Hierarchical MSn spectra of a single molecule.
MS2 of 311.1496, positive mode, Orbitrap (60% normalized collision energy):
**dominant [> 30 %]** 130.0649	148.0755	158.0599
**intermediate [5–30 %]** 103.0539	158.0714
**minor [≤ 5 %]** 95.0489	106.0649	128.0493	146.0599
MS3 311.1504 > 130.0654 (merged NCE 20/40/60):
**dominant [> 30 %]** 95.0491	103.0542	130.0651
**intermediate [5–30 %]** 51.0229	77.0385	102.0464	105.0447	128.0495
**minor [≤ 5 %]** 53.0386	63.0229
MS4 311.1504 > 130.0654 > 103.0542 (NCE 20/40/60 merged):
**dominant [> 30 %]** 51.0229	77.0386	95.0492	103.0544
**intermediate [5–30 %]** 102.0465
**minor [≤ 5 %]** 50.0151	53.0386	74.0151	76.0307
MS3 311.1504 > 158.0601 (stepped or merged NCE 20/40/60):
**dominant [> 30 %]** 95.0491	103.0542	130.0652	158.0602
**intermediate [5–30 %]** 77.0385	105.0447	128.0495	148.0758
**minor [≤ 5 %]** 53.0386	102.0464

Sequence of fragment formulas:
C17H19N4O2+ -(C8H11N3O2)-> C9H8N+ -(CHN)-> C8H7+
C17H19N4O2+ -(C7H11N3O)-> C10H8NO+
{"adduct": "[M+H]+", "formula": "C17H18N4O2", "smiles": "Cn1ccc2c(C(=O)N3CCC(c4ncon4)CC3)cccc21"}
